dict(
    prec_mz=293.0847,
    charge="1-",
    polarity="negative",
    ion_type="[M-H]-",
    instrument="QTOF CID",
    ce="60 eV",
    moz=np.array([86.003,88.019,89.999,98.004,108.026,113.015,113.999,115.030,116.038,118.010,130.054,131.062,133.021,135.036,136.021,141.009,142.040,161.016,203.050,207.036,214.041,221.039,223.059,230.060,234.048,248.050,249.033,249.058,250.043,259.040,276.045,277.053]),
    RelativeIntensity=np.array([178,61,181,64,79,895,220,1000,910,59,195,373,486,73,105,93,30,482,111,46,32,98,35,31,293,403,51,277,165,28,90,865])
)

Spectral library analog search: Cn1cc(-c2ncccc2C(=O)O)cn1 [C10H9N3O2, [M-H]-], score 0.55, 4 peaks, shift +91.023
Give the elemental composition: C16H11FN4O
Key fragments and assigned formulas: 277.053 C15H6FN4O-, 234.048 C14H5FN3-, 161.016 C8H2FN2O-, 133.021 C7H2FN2-, 131.062 C8H7N2-, 116.038 C7H4N2-, 115.030 C7H3N2-, 113.015 C7HN2-
Structure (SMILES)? Cn1cnc2cc(C(=O)Nc3ccc(F)c(C#N)c3)ccc21
